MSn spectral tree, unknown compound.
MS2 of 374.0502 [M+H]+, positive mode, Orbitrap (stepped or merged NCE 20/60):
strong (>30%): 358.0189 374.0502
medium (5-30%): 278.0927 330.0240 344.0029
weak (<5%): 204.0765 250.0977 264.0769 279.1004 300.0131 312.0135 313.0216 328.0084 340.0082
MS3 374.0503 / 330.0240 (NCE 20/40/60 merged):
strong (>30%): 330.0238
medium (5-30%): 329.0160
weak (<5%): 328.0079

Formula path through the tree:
C17H17BrN3O2+, minus C2H4O gives C15H13BrN3O+
- Which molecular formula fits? C17H16BrN3O2
- Identify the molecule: EBE-A22
- Propose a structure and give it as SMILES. COc1cc2ncnc(N(C)c3cccc(Br)c3)c2cc1OC
